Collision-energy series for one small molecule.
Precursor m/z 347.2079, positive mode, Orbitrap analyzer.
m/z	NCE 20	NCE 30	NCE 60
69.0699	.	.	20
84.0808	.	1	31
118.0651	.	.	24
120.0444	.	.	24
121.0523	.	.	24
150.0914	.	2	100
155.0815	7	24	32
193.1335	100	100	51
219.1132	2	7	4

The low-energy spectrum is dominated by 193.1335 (C11H17N2O+), the high-energy spectrum by 150.0914 (C9H12NO+).
Which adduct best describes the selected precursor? [M+H]+
Assign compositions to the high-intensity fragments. 193.1335 C11H17N2O+, 155.0815 C7H11N2O2+, 150.0914 C9H12NO+, 121.0523 C7H7NO+, 120.0444 C7H6NO+, 118.0651 C8H8N+, 84.0808 C5H10N+, 69.0699 C5H9+
What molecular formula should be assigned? C18H26N4O3
What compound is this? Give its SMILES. COc1ccccc1N1CCN(C(=O)NC2CCCCNC2=O)CC1
